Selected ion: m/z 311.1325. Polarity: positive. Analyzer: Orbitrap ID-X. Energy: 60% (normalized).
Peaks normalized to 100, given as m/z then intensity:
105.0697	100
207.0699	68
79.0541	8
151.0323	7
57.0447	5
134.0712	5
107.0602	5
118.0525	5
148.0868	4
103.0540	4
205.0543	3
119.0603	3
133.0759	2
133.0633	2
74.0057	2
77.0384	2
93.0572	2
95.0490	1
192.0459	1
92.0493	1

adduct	[M+H]+
formula	C17H18N4S
smiles	c1cc(C)ccc1CSc1nnc(-c2ccc(N)cc2)n1C
